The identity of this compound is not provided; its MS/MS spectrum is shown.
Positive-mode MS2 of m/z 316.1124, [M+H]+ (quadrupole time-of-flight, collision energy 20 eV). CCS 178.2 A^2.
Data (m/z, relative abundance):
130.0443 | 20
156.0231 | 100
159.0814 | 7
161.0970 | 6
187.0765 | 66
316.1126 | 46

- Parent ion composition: C16H18N3O2S+
- Neutral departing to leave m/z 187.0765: C4H7N3S
- Formula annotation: C16H17N3O2S
- Number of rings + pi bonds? 10
- Functional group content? amide; benzene ring; furan
- Predicted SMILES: CCc1nnc(NC(=O)Cc2coc3c(C)c(C)ccc23)s1
